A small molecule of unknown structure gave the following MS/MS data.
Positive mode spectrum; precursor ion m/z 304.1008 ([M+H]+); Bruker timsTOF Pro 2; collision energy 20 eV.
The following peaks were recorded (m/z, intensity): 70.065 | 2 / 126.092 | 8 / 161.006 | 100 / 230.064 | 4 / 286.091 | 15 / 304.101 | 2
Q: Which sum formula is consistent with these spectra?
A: C16H17NO3S
Q: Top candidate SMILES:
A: C(C(C)C(=O)O)N(C(=O)c1cc2ccccc2s1)C1CC1
